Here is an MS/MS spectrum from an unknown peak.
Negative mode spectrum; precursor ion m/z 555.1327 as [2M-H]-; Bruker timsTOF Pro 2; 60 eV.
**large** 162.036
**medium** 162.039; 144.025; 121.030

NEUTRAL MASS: 278.0703
PRECURSOR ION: C26H21F2N4O8-
FRAGMENTS: 162.036 C9H5FNO-; 144.025 C9H3FN-
FORMULA: C13H11FN2O4
RDBE: 9
GROUPS: carboxylic acid; amide; benzene ring; aryl fluoride
NAME: 3-{[5-(4-fluorophenyl)-1,2-oxazol-3-yl]formamido}propanoic acid
SMILES: O=C(O)CCNC(=O)c1cc(-c2ccc(F)cc2)on1
